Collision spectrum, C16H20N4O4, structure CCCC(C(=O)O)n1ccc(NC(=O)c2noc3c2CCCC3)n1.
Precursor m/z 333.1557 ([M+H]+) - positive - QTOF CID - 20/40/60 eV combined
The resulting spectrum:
(86.060, 8) (103.057, 6) (129.058, 100) (130.068, 26) (142.124, 11) (145.051, 6)(C7H5N4+) (146.060, 12) (150.056, 11)(C8H8NO2+) (164.081, 5) (287.155, 13)(C15H19N4O2+) (315.143, 11) (333.155, 25)
Ion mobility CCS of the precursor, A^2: 184.3
